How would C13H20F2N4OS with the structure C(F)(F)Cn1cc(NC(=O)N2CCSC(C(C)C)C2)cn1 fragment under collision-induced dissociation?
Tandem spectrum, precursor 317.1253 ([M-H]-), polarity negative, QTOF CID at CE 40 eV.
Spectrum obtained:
81.034	182
84.083	732	C5H10N-
108.021	899	C4H2N3O-
144.085	999	C7H14NS-
145.022	95
146.053	524	C5H6F2N3-
152.026	115
172.033	77	C6H4F2N3O-
CCS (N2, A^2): 176.2
